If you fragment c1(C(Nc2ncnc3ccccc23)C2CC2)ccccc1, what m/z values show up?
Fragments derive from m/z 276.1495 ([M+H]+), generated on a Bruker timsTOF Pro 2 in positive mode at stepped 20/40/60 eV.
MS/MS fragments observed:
91.055 ... 100 = C7H7+;
103.042 ... 2 = C7H5N+;
103.055 ... 4 = C8H7+;
115.055 ... 14 = C9H7+;
116.062 ... 21 = C9H8+;
128.063 ... 5 = C10H8+;
129.045 ... 4 = C8H5N2+;
129.070 ... 13 = C10H9+;
131.086 ... 94 = C10H11+;
146.072 ... 13 = C8H8N3+;
158.072 ... 13 = C9H8N3+;
276.150 ... 76 = C18H18N3+
